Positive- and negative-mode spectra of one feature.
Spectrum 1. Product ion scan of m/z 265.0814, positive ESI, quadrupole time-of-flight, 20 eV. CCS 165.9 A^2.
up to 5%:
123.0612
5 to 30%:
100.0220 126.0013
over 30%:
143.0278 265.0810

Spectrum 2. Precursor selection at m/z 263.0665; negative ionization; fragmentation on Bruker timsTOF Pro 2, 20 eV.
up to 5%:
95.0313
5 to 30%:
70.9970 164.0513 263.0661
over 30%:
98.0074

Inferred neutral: 264.0741 from 265.0814 as [M+H]+, 264.0738 from 263.0665 as [M-H]-
Question: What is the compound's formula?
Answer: C13H13FN2OS
Question: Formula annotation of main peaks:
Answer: from the [M+H]+ precursor, 143.0278 C5H7N2OS+; 126.0013 C5H4NOS+; 100.0220 C4H6NS+
Question: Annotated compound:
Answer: N-[1-(4-fluorophenyl)ethyl]-4-methyl-1,3-thiazole-5-carboxamide
Question: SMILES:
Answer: Cc1ncsc1C(=O)NC(C)c1ccc(F)cc1
